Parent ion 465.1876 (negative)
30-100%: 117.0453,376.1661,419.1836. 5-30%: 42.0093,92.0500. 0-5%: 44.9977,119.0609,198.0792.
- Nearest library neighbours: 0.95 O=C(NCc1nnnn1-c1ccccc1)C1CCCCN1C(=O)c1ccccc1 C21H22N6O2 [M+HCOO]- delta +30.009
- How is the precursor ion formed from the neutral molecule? [M+HCOO]-
- Formula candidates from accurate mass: C11H26F2N8O7 (+0.3 ppm), C14H34ClN4O6P (-2.5 ppm), C22H24N6O3 (-3.8 ppm); 76 CHNOPSFCl formulas within 5 ppm
- Which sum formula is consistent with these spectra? C22H24N6O3
- Deduce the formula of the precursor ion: C23H25N6O5-
- What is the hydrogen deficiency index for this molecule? 14
- Substructure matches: amide, lactam, methoxy, benzene ring
- Structure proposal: COc1ccc(C2C(C(=O)NCc3nnnn3-c3ccccc3)CCC(=O)N2C)cc1
- MS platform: Orbitrap ID-X
- Energy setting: merged NCE 15/20/60
